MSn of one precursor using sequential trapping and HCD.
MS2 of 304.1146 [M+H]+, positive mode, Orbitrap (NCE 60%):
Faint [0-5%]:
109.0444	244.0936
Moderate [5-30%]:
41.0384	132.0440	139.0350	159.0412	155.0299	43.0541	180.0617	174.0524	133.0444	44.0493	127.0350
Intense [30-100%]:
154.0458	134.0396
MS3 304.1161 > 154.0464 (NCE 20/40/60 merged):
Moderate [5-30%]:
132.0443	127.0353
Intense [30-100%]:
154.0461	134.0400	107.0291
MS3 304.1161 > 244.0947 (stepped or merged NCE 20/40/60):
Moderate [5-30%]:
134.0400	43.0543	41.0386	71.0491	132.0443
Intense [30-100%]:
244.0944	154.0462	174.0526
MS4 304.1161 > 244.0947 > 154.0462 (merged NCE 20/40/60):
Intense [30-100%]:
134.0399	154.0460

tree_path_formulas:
C14H17F3NO3+ -(C2H4O2)-> C12H13F3NO+
FORMULA	C14H16F3NO3
SMILES	COC(C(=O)NC1CC(O)C1)c1ccccc1C(F)(F)F
NAME	2-methoxy-N-[(1r,3r)-3-hydroxycyclobutyl]-2-[2-(trifluoromethyl)phenyl]acetamide
